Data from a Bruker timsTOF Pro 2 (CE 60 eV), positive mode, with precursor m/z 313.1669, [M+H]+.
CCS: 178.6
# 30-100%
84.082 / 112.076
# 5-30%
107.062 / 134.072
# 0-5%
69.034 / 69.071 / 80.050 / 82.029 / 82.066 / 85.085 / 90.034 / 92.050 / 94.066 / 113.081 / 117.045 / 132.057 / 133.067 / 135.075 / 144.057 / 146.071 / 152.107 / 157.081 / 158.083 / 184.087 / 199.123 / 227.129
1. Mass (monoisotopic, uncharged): 312.1586
2. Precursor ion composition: C17H21N4O2+
3. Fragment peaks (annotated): 134.072 C7H8N3+, 132.057 C7H6N3+, 112.076 C6H10NO+, 107.062 C6H7N2+, 84.082 C5H10N+
4. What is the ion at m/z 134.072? C7H8N3+
5. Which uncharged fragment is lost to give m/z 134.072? C10H13NO2
6. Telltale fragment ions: 84.082 = tetrahydropyridinium (piperidine type)
7. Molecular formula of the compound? C17H20N4O2
8. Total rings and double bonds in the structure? 10
9. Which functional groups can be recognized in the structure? amide; benzene ring; piperidine; pyrazole
10. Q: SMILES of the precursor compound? O=C(Nc1ccc2[nH]ncc2c1)C1CCCN(C(=O)C2CC2)C1
